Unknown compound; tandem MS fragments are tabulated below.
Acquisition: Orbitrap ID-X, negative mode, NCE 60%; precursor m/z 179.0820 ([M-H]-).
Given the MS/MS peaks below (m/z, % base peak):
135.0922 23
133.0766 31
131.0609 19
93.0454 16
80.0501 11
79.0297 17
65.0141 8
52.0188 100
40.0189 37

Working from [M-H]-: M = 179.0820 + 1.0073 = 180.0893 Da.
5 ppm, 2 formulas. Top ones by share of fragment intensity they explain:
C4H13ClN6 +1.4 ppm, 14%
C9H12N2O2 -3.3 ppm, 100%
m/z 133.0766: C8H9N2- (C9H12N2O2); unassigned (C4H13ClN6).
We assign C9H12N2O2, which fits the MS/MS peaks best (-3.3 ppm; RDBE = 5).
Annotated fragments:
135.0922 C8H11N2-, loss of carbon dioxide (CO2)
133.0766 C8H9N2-, loss of formic acid (or H2O + CO) (CH2O2)
131.0609 C8H7N2-, loss of CH4O2
93.0454 C5H5N2-, loss of C4H6O2
79.0297 C4H3N2-, loss of C5H8O2
Annotation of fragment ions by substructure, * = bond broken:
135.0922 *c1n[nH]c2c1CC(C)CC2
133.0766 *c1n[nH]c2c1CC(C)CC2
Identified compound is 5-Methyl-4,5,6,7-tetrahydro-2H-indazole-3-carboxylic acid; C9H12N2O2; CC1CCc2[nH]nc(C(=O)O)c2C1
